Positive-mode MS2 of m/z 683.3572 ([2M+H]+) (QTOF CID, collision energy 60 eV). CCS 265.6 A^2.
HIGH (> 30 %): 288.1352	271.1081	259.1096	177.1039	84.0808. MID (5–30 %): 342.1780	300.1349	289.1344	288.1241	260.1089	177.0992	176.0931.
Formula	C19H23N3O3
Smiles	CN1C(=O)CCc2cc(NC(=O)C3CC(=O)N(CC4CC4)C3)ccc21
Name	1-(cyclopropylmethyl)-N-(1-methyl-2-oxo-1,2,3,4-tetrahydroquinolin-6-yl)-5-oxopyrrolidine-3-carboxamide
